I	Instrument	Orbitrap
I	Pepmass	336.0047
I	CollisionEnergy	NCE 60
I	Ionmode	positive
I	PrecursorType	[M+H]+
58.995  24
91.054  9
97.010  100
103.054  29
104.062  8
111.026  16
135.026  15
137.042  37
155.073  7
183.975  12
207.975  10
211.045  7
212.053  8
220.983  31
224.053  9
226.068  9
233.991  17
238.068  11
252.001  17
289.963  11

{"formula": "C15H14BrNOS", "groups": "aniline nitrogen; benzene ring; thiophene; aryl bromide", "smiles": "Brc1ccc2c(c1)C1OCCC1C(c1cccs1)N2"}
